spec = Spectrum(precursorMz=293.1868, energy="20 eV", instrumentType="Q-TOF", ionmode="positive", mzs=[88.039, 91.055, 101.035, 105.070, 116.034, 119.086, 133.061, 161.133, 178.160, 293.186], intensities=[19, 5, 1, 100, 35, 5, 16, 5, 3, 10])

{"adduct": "[M+H]+", "formula": "C16H24N2O3", "smiles": "CCC(NC(=O)CNC(=O)OC)C(C)(C)c1ccccc1"}
